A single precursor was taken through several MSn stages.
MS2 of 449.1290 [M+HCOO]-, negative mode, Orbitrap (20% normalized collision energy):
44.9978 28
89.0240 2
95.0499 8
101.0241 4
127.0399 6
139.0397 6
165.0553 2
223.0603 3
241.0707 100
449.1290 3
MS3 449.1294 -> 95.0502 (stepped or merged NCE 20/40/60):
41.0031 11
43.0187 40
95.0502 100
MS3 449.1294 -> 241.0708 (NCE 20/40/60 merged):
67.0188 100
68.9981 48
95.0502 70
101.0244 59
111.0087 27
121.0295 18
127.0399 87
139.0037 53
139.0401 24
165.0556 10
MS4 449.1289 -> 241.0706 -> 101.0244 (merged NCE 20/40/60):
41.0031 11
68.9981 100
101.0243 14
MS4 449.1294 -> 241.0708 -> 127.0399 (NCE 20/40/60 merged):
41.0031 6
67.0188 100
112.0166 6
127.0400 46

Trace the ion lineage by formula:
C18H25O13- -(C12H18O12)-> C6H7O-
C18H25O13- -(C7H12O7)-> C11H13O6- -(C7H8O3)-> C4H5O3-
C18H25O13- -(C7H12O7)-> C11H13O6- -(C5H6O3)-> C6H7O3-
Determine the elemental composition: C17H24O11
Which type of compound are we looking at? Lipids and lipid-like molecules > Prenol lipids > Terpene glycosides
What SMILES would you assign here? OCC1OC(OC2OC=C(C(=O)OC)C3(O)C(=O)CC(C)C23)C(O)C(O)C1O
Chemical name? Hastatoside
